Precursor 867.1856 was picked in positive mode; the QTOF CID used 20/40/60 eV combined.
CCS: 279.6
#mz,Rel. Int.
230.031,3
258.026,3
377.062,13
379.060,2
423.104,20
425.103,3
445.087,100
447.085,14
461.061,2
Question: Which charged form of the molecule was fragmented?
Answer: [2M+Na]+
Question: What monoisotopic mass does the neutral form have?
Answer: 422.0970
Question: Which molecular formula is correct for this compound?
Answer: C19H22N2O5S2
Question: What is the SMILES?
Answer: c1(NC(=O)C2CCCN(S(=O)(=O)c3cccs3)C2)ccccc1C(=O)OCC
Question: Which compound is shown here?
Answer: ethyl 2-[1-(thiophene-2-sulfonyl)piperidine-3-amido]benzoate
